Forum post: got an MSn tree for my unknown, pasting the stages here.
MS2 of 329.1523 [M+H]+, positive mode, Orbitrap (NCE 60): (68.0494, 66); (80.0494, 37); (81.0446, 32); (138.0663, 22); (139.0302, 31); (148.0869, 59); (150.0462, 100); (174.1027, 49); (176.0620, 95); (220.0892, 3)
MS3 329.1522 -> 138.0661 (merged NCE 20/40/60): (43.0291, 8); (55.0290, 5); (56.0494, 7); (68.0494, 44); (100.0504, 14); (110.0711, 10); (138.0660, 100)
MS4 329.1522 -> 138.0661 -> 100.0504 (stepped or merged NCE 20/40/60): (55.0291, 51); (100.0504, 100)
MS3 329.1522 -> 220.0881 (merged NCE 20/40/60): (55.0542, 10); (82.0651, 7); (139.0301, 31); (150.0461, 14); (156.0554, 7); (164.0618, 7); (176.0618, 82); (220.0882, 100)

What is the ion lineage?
C16H18FN6O+ -(C10H10FN3)-> C6H8N3O+ -(C3H2)-> C3H6N3O+
C16H18FN6O+ -(C5H7N3)-> C11H11FN3O+
Question: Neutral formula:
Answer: C16H17FN6O
Question: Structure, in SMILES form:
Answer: N#Cc1cnc(NCC2CCC(c3nc(C4CC4)n[nH]3)O2)c(F)c1
